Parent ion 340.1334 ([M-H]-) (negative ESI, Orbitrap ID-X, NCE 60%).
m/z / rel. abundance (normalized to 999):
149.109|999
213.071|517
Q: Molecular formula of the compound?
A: C15H23N3O4S
Q: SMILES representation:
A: Cn1cc(S(=O)(=O)N2CCCCC2C(=O)O)c(C2CCCC2)n1
